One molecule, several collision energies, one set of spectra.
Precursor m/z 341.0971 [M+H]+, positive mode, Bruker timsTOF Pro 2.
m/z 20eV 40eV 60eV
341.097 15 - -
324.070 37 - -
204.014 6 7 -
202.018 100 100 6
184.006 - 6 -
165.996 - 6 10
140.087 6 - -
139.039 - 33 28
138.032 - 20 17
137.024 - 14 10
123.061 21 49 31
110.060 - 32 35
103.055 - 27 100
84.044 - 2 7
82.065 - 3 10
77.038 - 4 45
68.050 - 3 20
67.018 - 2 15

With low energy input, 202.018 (C7H8NO4S+) is the prominent product ion; with high energy input, 103.055 (C8H7+) is.
Main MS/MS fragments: 324.070 C15H15FNO4S+, 202.018 C7H8NO4S+, 123.061 C8H8F+, 110.060 C6H8NO+, 103.055 C8H7+, 77.038 C6H5+. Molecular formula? C15H17FN2O4S. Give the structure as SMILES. Cc1oc(C)c(S(N)(=O)=O)c1C(=O)NCCc1ccc(F)cc1.
